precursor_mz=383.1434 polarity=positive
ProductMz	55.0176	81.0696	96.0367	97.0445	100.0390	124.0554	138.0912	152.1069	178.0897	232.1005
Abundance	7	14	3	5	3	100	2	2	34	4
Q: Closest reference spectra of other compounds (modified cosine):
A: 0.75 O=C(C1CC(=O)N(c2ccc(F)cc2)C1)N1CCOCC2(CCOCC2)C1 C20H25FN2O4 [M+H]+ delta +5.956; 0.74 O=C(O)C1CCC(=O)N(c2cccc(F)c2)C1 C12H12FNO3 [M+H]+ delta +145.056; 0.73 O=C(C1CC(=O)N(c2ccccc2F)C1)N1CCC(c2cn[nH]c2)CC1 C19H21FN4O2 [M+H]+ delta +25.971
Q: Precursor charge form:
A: [M+H]+
Q: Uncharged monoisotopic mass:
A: 382.1363
Q: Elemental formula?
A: C18H23FN2O4S
Q: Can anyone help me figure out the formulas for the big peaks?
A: 178.0897 C7H16NO2S+; 124.0554 C7H7FN+; 97.0445 C6H6F+; 81.0696 C6H9+; 55.0176 C3H3O+
Q: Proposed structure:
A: CS(=O)(=O)CC1CCCN(C(=O)C2CC(=O)N(c3cccc(F)c3)C2)C1
Q: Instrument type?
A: Orbitrap ID-X
Q: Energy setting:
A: 60% (normalized)
